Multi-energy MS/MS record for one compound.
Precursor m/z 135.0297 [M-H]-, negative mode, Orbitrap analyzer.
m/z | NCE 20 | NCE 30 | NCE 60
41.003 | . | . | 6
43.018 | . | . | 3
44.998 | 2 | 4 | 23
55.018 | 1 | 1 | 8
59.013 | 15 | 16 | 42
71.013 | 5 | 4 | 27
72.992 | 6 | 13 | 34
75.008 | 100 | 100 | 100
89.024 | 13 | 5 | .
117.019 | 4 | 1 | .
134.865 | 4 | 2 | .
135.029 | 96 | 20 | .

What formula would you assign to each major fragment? 89.024 C3H5O3-, 75.008 C2H3O3-, 72.992 C2HO3-, 71.013 C3H3O2-, 59.013 C2H3O2-, 44.998 CHO2-
Which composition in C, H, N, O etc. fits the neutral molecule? C4H8O5
Structure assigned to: L-threonic acid
Best-matching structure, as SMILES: O=C(O)C(O)C(O)CO
